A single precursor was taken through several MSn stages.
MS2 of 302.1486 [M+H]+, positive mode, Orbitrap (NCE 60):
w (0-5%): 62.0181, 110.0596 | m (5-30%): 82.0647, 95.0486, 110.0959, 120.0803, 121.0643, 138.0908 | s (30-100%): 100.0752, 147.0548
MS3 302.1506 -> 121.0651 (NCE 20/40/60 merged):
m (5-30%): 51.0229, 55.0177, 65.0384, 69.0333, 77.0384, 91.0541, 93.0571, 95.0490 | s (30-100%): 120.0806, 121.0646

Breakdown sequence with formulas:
C16H20N3O3+ -(C8H11N3O2)-> C8H9O+
{"formula": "C16H19N3O3", "class": "Organoheterocyclic compounds / Diazanaphthalenes", "name": "Febrifugine", "smiles": "c1ccc2ncn(CC(=O)CC3NCCCC3O)c(=O)c2c1", "main_genus": "Hydrangea"}
